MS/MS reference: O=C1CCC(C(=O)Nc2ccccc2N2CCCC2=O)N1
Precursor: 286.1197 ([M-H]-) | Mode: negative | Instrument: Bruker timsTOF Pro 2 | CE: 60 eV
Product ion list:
strong (>30%): 117.0460 131.0612 133.0405 155.0615 157.0771
medium (5-30%): 107.0617 130.0534 145.0769
